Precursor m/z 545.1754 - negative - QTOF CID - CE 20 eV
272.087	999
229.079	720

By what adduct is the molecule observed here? [2M-H]-
Molecular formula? C11H13F2N3O3
Calc. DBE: 6
Structure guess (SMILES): Cc1c(NC(=O)CNC(N)=O)cccc1OC(F)F
